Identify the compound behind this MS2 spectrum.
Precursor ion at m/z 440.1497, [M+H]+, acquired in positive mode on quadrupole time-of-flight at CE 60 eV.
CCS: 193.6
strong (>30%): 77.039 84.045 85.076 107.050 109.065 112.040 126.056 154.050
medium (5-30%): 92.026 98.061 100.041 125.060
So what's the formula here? C19H25N3O7S. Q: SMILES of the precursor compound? COc1ccc(OC)c(S(=O)(=O)N2CCN(C(=O)CCN3C(=O)CCC3=O)CC2)c1.
